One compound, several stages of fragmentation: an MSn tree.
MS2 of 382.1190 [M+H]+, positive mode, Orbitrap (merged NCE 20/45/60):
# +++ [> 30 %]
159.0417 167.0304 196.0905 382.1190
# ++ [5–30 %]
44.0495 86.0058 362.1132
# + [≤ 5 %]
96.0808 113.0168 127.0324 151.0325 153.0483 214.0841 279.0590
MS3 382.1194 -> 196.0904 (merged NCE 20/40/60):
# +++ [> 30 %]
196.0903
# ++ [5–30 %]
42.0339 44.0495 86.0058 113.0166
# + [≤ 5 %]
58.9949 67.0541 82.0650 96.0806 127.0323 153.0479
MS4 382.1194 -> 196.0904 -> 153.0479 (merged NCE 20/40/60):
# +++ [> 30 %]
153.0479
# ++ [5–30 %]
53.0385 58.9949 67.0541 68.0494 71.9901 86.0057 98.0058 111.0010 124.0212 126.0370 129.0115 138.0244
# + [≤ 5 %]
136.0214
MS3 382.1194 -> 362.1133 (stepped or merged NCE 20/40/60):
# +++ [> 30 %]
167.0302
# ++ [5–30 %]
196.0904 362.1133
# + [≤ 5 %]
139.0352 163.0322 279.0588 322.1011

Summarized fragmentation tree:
C18H19F3N3OS+ -(C9H5F3O)-> C9H14N3S+ -(C2H5N)-> C7H9N2S+
C18H19F3N3OS+ -(FH)-> C18H18F2N3OS+
FORMULA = C18H18F3N3OS
SMILES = O=C(Cc1ccc(C(F)(F)F)cc1)N1CC2CN(c3nccs3)CC2C1
